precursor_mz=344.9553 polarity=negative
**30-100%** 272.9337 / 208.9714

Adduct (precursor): [M-H]-. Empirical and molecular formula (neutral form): C11H11BrN2O4S. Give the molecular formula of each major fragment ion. 272.9337 C8H6BrN2O2S-. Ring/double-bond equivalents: 7. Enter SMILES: CN(CCC(=O)O)S(=O)(=O)c1ccc(C#N)c(Br)c1. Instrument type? Bruker timsTOF Pro 2. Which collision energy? 20 eV. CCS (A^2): 164.0.
